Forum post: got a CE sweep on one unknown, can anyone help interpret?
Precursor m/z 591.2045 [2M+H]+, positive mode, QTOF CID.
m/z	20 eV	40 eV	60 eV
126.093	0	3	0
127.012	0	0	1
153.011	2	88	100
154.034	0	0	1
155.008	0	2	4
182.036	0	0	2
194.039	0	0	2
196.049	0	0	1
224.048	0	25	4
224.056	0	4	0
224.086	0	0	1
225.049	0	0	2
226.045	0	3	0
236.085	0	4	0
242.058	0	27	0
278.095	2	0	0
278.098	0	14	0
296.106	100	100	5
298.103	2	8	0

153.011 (C8H6ClO+) becomes the base peak at high energy, while 296.106 (C15H19ClNO3+) holds that role at low energy.
Major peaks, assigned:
296.106 C15H19ClNO3+, 242.058 C11H13ClNO3+, 224.048 C11H11ClNO2+, 153.011 C8H6ClO+
Which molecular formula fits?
C15H18ClNO3
What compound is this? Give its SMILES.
Cc1cccc(C(=O)N(CCC(=O)O)CC2CC2)c1Cl
